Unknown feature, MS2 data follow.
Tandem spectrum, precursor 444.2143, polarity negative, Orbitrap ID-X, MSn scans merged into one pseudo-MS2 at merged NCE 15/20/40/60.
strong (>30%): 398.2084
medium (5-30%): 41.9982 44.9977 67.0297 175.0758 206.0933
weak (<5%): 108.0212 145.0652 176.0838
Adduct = [M+HCOO]-
Formula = C22H29N3O4
Smiles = COc1ccc(C2(C(=O)NC3CC(Cn4ccnc4)CC3O)CCOCC2)cc1
